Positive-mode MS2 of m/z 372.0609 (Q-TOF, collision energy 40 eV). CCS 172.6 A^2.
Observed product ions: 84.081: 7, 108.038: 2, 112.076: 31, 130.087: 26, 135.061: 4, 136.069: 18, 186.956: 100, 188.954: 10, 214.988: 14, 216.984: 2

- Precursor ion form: [M+H]+
- What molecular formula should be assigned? C16H19BrFNO3
- Identify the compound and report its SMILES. CC(Cc1ccc(F)c(Br)c1)C(=O)N1CCC(C(=O)O)CC1
